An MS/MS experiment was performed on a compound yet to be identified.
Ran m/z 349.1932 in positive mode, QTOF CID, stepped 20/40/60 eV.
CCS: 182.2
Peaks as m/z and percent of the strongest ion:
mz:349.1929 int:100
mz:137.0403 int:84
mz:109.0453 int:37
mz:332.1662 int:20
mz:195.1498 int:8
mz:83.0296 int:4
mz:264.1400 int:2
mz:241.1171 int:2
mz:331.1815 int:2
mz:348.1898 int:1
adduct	[M+H]+
neutral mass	348.1849
precursor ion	C19H26FN2O3+
fragments	332.1662 C19H23FNO3+, 137.0403 C8H6FO+, 109.0453 C7H6F+
neutral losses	H3N (ammonia) to 332.1662
diagnostic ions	109.0453 = fluorobenzyl
formula	C19H25FN2O3
rdbe	8
groups	amide, benzene ring, piperidine, aryl fluoride
smiles	Cc1cc(F)cc(C(=O)N2CCC(CC3OCCC3C(N)=O)CC2)c1
name	(2R,3R)-2-{[1-(3-fluoro-5-methylbenzoyl)piperidin-4-yl]methyl}oxolane-3-carboxamide
